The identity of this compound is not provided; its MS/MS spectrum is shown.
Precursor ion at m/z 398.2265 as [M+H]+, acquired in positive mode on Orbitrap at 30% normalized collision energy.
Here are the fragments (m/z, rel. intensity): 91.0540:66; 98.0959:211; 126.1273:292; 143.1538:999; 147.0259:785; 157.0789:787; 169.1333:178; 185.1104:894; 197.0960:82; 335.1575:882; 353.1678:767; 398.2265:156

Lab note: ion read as [M+H]+, so M = 398.2265 - 1.0073 = 397.2192 Da.
28 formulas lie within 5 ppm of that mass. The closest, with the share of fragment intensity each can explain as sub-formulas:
C23H31N3OS +1.1 ppm, 100%
C20H32FN3O2S -1.8 ppm, 99%
C16H28FN9S +5.0 ppm, 96%
Fragment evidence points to C23H31N3OS; deviation +1.1 ppm, 10 rings plus double bonds.
Breaking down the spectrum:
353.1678 C21H25N2OS+, loss of dimethylamine or ethylamine (C2H7N)
335.1575 C21H23N2S+, loss of C2H9NO
185.1104 C9H17N2S+, loss of C14H15NO
157.0789 C7H13N2S+, loss of C16H19NO
143.1538 C8H19N2+, loss of C15H13NOS
ID: N(C(=S)NC(c1ccccc1)C(O)c1ccccc1)C1CCCCC1N(C)C  FORMULA: C23H31N3OS
